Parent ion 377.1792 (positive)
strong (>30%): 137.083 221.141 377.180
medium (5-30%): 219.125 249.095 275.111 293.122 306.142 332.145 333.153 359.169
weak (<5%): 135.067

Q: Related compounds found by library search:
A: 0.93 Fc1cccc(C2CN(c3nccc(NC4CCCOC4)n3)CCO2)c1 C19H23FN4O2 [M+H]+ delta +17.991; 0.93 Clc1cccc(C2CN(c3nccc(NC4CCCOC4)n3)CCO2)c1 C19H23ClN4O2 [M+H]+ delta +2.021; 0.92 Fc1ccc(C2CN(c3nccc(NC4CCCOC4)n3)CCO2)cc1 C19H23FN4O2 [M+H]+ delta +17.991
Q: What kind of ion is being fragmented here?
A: [M+H]+
Q: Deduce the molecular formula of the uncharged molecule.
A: C19H22F2N4O2
Q: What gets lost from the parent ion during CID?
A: H2O (water) to 359.169
Q: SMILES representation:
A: C1C(c2ccc(F)c(F)c2)OCCN1c1nccc(NC2CCCOC2)n1
Q: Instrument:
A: Bruker timsTOF Pro 2
Q: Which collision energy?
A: 40 eV
Q: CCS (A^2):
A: 194.2
